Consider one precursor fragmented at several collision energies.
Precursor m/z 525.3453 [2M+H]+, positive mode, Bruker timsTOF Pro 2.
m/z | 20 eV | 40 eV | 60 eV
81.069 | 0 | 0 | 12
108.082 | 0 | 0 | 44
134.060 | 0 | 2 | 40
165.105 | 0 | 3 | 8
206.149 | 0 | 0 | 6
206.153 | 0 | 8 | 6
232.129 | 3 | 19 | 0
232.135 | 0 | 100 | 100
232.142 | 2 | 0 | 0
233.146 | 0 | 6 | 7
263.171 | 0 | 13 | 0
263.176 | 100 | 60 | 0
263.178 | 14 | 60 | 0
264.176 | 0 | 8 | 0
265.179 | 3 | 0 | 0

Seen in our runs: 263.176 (C15H23N2O2+) tops the low-energy scan, 232.135 (C14H18NO2+) tops the high-energy scan.
- Major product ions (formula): 263.176 C15H23N2O2+; 232.135 C14H18NO2+; 108.082 C7H10N+; 81.069 C6H9+
- Which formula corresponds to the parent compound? C15H22N2O2
- Write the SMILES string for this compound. CNC(=O)c1cccc(NC(=O)CCC(C)C)c1C
